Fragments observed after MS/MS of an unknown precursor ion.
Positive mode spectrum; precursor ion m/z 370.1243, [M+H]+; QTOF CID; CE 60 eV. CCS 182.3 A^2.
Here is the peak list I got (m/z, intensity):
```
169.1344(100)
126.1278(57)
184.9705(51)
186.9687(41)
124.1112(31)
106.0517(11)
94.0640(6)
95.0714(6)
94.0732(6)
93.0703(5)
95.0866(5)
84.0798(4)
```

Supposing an [M+H]+ ion, M works out to 370.1243 - 1.0073 = 369.1170 Da.
Elemental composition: C15H24BrN5O, +1.6 ppm, RDBE 6.
Sub-formulas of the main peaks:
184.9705 C6H6BrN2+, loss of C9H19N3O
169.1344 C9H17N2O+, loss of C6H8BrN3
126.1278 C8H16N+, loss of C7H9BrN4O
124.1112 C8H14N+, loss of C7H11BrN4O
106.0517 C6H6N2+, loss of C9H19BrN3O
95.0866 C7H11+, loss of C8H14BrN5O
94.0640 C6H8N+, loss of C9H17BrN4O
93.0703 C7H9+, loss of C8H16BrN5O
84.0798 C5H10N+, loss of C10H15BrN4O
Best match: CC(NC(=O)NCC1CCCCN(C)C1)c1ncc(Br)cn1 [C15H24BrN5O]
